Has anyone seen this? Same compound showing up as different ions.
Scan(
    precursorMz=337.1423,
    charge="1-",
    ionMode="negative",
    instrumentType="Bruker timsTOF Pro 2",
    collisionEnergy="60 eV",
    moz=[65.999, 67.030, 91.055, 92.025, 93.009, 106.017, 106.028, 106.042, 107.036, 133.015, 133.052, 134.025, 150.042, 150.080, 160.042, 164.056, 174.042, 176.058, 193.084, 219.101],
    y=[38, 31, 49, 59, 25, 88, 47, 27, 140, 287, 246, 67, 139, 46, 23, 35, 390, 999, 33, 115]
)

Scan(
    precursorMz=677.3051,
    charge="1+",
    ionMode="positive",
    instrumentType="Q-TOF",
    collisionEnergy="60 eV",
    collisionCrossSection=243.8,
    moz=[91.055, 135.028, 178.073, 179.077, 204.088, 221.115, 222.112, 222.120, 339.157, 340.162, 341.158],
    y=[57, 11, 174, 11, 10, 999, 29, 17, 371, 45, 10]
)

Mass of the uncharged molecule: 338.1496 from 337.1423 as [M-H]-; 338.1489 from 677.3051 as [2M+H]+.
Determine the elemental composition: C17H18N6O2
Assign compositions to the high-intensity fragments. from the [2M+H]+ precursor, 339.157 C17H19N6O2+; 221.115 C9H13N6O+; 178.073 C7H8N5O+; 91.055 C7H7+
Deduced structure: O=C(Cc1ccccc1)N1CCN(c2nc(=O)c3cn[nH]c3[nH]2)CC1
